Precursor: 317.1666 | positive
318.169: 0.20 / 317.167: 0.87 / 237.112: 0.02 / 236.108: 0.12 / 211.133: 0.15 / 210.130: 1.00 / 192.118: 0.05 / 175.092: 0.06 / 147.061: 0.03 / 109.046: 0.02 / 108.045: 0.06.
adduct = [M+H]+
candidate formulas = C11H21FN8S (-0.2 ppm), C19H25O2P (+0.3 ppm), C9H23F2N6O2P (+1.6 ppm), C18H21FN2O2 (+2.0 ppm), C13H21F5N2O (+6.1 ppm); 33 CHNOPSFCl formulas within 10 ppm
formula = C18H21FN2O2
precursor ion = C18H22FN2O2+
fragments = 236.108 C13H15FNO2+; 210.130 C12H17FNO+; 108.045 C6H6NO+
name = {3-[(4-fluorophenyl)methyl]-1-(3-methyl-1H-pyrrole-2-carbonyl)pyrrolidin-3-yl}methanol
smiles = Cc1cc[nH]c1C(=O)N1CCC(CO)(Cc2ccc(F)cc2)C1
instrument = Bruker timsTOF Pro 2
collision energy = 20 eV
ccs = 170.0
